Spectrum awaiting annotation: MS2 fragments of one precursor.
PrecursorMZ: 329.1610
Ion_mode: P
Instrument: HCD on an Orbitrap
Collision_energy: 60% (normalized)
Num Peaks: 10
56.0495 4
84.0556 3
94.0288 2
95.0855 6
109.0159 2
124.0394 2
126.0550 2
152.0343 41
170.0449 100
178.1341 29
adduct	[M+H]+
formula	C17H20N4O3
smiles	c1(=O)[nH]ccc(OC)c1C(=O)Nc1cc(C2CC3CCC2C3)[nH]n1
